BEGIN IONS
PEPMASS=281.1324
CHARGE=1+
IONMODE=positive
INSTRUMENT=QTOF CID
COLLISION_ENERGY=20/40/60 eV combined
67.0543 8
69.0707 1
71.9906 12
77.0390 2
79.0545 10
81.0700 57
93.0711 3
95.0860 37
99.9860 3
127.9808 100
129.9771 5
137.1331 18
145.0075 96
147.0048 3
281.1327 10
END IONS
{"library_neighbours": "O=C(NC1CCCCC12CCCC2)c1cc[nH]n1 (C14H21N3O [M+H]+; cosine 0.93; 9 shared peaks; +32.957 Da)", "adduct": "[M+H]+", "formula": "C14H20N2O2S", "smiles": "O=C(NC1CCCCC12CCCC2)c1csc(=O)[nH]1"}
